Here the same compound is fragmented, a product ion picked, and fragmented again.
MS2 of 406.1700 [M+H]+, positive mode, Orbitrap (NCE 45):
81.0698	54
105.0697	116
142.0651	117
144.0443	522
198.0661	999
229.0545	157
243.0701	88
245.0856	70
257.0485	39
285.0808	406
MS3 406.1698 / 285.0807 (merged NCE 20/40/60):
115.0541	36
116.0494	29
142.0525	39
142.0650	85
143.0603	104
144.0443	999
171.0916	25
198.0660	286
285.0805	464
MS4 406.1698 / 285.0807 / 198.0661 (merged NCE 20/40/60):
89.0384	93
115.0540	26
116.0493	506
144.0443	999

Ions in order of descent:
C22H24N5OS+, minus C8H11N gives C14H13N4OS+
1. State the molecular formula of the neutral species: C22H23N5OS
2. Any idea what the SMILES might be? CCn1c(SCC(=O)NCCc2ccccc2)nnc1-c1c[nH]c2ccccc12
